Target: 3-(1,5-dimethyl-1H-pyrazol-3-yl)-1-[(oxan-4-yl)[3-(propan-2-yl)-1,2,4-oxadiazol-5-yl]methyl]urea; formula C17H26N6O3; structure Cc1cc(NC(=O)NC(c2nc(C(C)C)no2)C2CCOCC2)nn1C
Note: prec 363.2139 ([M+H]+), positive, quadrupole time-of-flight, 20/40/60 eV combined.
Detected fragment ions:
95.0612 2
97.0654 10
110.0720 6
112.0877 35
114.0921 13
138.0670 100
226.1562 6
363.2148 8
CCS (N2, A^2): 193.1
